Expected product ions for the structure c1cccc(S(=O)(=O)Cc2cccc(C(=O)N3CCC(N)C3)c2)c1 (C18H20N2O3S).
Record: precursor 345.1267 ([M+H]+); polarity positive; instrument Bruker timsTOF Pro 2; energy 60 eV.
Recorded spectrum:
89.039 30
90.047 100
105.034 2
118.042 36
